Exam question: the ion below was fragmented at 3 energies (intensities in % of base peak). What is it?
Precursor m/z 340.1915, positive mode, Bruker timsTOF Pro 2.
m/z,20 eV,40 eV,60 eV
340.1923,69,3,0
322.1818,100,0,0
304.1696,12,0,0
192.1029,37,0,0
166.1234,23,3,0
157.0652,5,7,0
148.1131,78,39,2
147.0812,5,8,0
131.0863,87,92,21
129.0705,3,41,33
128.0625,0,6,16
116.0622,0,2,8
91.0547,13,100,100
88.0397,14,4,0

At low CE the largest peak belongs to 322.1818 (C21H24NO2+); by high CE, 91.0547 (C7H7+) is largest.
- What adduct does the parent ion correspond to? [M+H]+
- What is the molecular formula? C21H25NO3
- Any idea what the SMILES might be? CC(NC(=O)C1(O)CCc2ccccc2C1)C(O)Cc1ccccc1
